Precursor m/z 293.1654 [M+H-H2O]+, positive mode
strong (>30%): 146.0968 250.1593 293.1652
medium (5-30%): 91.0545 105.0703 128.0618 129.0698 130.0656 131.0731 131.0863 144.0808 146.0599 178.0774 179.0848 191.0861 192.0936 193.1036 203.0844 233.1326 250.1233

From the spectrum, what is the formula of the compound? C19H22N2O2
Any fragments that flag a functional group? 91.0545 = benzyl/tropylium
Elucidated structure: CC1Cc2ccccc2CN1C(=O)NCc1cccc(CO)c1
MS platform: Bruker timsTOF Pro 2
Energy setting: 20/40/60 eV combined
CCS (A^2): 161.1
